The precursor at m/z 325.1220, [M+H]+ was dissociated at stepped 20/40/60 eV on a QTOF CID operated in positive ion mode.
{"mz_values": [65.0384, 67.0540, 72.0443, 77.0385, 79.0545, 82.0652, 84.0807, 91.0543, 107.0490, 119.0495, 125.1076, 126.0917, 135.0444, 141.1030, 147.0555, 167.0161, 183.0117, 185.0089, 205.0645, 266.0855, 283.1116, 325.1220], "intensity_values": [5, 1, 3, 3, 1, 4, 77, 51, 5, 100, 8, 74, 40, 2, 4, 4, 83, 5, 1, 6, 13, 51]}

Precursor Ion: C15H21N2O4S+
Formula: C15H20N2O4S
Rdbe: 7
Groups: amide; sulfonamide; benzene ring; piperidine
Smiles: CC(=O)N1CCC(NS(=O)(=O)c2ccc3c(c2)CCO3)CC1
Name: N-(1-acetylpiperidin-4-yl)-2,3-dihydro-1-benzofuran-5-sulfonamide
